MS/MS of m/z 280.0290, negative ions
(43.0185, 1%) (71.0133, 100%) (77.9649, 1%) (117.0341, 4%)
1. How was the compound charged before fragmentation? [M-H]-
2. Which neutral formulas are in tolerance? C12H9ClFN3O2 (-1.6 ppm), C12H11NO5S (+1.7 ppm), C13H7N5OS (-3.0 ppm), C14H13Cl2NO (-4.1 ppm); 20 CHNOPSFCl formulas within 5 ppm
3. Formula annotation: C12H11NO5S
4. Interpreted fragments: 117.0341 C8H5O-; 71.0133 C3H3O2-
5. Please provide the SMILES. O=C(O)C1CCN1S(=O)(=O)c1cc2ccccc2o1
6. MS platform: Orbitrap ID-X
7. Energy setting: NCE 60
